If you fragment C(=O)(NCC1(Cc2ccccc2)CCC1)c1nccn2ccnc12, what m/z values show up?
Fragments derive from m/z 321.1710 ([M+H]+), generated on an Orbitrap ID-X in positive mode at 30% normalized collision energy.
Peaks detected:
high [above 30% of base peak]: 163.0614 | mid [5-30%]: 120.0556	91.0541	321.1711	145.0508 | low [below 5%]: 81.0698	136.0505
